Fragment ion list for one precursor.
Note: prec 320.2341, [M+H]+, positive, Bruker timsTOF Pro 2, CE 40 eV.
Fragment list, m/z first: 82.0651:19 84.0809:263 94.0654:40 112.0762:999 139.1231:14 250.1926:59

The [M+H]+ assignment implies a neutral mass of 320.2341 - 1.0073 = 319.2268 Da.
10 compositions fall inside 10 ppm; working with C18H29N3O2 (+2.7 ppm; RDBE 6).
Main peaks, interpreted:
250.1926 C14H24N3O+, loss of C4H6O
112.0762 C6H10NO+, loss of C12H20N2O
94.0654 C6H8N+, loss of C12H22N2O2
84.0809 C5H10N+, loss of C13H20N2O2; tetrahydropyridinium (piperidine type)
Match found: C18H29N3O2 / C1CC(C(=O)N(CCC#N)CC2CCC2)CCN1C(=O)C(C)C
